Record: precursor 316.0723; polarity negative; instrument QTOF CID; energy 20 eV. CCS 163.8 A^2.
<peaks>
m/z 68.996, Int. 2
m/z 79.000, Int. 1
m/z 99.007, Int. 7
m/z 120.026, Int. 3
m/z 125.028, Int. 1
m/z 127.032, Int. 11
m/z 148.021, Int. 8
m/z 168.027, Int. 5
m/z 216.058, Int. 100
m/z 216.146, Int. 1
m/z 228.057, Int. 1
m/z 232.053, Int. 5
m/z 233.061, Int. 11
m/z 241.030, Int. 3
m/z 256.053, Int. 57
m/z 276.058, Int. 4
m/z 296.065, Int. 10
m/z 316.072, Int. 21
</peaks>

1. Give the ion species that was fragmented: [M-H]-
2. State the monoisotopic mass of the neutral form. 317.0787
3. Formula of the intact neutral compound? C13H11F4N3O2
4. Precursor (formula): C13H10F4N3O2-
5. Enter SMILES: Cc1cc(C(=O)Nc2ccc(F)cc2OCC(F)(F)F)[nH]n1
6. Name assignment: N-[4-fluoro-2-(2,2,2-trifluoroethoxy)phenyl]-3-methyl-1H-pyrazole-5-carboxamide
